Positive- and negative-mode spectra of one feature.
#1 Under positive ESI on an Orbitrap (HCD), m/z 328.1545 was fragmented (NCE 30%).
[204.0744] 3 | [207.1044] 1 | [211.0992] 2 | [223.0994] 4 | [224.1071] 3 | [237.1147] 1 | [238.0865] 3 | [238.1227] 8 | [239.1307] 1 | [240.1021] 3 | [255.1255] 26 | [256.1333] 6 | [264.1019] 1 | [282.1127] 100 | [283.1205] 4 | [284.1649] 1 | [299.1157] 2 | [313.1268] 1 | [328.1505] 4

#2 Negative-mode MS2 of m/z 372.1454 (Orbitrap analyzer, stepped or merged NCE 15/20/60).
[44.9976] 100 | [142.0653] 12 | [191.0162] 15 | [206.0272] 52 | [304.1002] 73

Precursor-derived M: 327.1472 from 328.1545 as [M+H]+; 327.1472 from 372.1454 as [M+HCOO]-.
{"formula": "C19H21NO4", "fragments": "from the [M+H]+ precursor, 282.1127 C17H16NO3+, 256.1333 C16H18NO2+, 255.1255 C16H17NO2+, 238.1227 C16H16NO+, 223.0994 C15H13NO+", "smiles": "CCOC(=O)c1c(C)n(CCO)c2c1cc(OC)c1ccccc12"}
